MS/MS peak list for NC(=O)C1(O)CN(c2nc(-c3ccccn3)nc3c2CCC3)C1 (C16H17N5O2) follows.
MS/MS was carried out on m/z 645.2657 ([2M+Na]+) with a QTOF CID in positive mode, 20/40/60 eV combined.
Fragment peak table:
247.0975	9
334.1285	100
CCS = 238.9
